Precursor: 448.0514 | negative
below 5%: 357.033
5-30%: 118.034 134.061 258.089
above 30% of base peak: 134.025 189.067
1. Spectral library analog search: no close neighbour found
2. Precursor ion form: [M+HCOO]-
3. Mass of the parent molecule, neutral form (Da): 403.0532
4. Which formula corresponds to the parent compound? C18H18BrN3O3
5. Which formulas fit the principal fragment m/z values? 189.067 C10H9N2O2-; 134.061 C8H8NO-; 134.025 C7H4NO2-
6. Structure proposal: NC(=O)CN(CCn1c(=O)oc2ccccc21)Cc1ccc(Br)cc1
7. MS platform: Bruker timsTOF Pro 2
8. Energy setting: 40 eV
9. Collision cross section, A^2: 190.1
